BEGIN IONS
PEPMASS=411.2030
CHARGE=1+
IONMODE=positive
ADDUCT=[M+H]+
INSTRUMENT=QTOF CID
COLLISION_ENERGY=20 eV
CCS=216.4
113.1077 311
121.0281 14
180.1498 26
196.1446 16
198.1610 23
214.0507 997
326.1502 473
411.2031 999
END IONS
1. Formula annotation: C22H26N4O4
2. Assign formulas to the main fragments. 326.1502 C18H20N3O3+; 214.0507 C12H8NO3+; 113.1077 C6H13N2+
3. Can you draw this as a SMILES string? CC(C(=O)NC1CC1)N1CCN(C(=O)c2ccc(NC(=O)c3ccco3)cc2)CC1
